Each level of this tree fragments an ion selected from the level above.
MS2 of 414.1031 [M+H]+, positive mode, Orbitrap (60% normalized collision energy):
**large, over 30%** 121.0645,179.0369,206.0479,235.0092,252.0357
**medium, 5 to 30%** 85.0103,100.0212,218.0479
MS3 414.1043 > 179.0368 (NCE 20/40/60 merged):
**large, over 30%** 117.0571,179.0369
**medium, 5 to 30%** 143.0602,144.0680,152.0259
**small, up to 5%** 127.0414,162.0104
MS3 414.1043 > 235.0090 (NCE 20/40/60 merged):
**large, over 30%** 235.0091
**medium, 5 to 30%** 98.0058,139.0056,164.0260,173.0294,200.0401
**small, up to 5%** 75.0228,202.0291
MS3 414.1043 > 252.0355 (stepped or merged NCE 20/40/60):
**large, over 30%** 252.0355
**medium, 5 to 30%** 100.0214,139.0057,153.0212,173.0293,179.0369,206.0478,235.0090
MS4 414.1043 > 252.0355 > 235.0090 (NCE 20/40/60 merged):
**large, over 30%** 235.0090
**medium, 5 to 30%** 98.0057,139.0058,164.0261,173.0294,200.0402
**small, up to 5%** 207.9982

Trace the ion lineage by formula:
C21H21ClN3O2S+ -(C10H13NO2)-> C11H8ClN2S+
C21H21ClN3O2S+ -(C10H10O2)-> C11H11ClN3S+ -(H3N)-> C11H8ClN2S+
1. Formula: C21H20ClN3O2S
2. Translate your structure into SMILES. COc1ccc(CCC(=O)Nc2c3c(nn2-c2ccc(Cl)cc2)CSC3)cc1
